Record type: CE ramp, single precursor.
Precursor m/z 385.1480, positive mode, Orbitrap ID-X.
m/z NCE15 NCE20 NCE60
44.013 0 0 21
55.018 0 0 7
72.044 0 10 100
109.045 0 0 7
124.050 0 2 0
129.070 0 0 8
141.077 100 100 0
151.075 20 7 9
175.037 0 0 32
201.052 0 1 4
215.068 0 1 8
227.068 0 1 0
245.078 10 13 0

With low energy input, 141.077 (C5H9N4O+) is the prominent product ion; with high energy input, 72.044 (C3H6NO+) is.
Question: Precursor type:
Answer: [M+H]+
Question: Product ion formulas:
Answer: 245.078 C12H12F3O2+; 175.037 C8H6F3O+; 141.077 C5H9N4O+; 72.044 C3H6NO+; 44.013 CH2NO+
Question: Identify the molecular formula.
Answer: C17H19F3N4O3
Question: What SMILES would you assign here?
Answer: O=C(CCn1ccnn1)NC1(c2cccc(OC(F)(F)F)c2)CCOCC1
